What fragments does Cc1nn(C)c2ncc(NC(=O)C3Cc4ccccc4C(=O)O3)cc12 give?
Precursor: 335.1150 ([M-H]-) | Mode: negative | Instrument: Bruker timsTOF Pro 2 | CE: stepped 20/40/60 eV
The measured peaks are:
105.033 = 4 <C7H5O->
120.057 = 2
146.060 = 12 <C9H8NO->
161.083 = 10 <C8H9N4->
170.061 = 4
173.047 = 3 <C8H5N4O->
185.047 = 3 <C9H5N4O->
185.084 = 7 <C10H9N4->
187.063 = 6 <C9H7N4O->
198.056 = 5
200.070 = 5
213.079 = 9 <C11H9N4O->
273.116 = 3 <C17H13N4->
291.125 = 100 <C17H15N4O->
335.116 = 7 <C18H15N4O3->
CCS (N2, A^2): 183.4
